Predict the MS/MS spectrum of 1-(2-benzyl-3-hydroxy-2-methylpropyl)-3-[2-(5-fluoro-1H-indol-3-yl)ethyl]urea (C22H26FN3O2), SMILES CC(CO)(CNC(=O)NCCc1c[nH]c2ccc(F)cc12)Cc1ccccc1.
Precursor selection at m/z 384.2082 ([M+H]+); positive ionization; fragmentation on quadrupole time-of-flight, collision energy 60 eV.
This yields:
strong (>30%): 91.054 162.072
medium (5-30%): 105.070 115.055 117.070 130.078 135.061 142.066 145.102 161.064
weak (<5%): 145.045
CCS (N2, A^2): 184.4
